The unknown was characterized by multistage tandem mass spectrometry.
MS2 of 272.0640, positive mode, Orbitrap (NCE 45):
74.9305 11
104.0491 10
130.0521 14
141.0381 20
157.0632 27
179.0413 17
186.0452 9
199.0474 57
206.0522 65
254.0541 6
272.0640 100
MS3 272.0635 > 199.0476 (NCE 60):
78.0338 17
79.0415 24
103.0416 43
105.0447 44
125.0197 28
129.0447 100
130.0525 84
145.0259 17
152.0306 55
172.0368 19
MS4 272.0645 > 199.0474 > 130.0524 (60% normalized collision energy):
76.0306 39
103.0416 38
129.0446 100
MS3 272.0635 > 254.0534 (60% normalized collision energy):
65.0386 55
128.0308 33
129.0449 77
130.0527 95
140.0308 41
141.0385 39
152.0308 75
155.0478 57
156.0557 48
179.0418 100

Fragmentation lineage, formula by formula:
C11H9F3N3O2+ -(H2O)-> C11H7F3N3O+
- Give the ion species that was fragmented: [M+H]+
- What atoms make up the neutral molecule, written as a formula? C11H8F3N3O2
- SMILES: O=C(O)c1cc2nc(C3CC3)cc(C(F)(F)F)n2n1
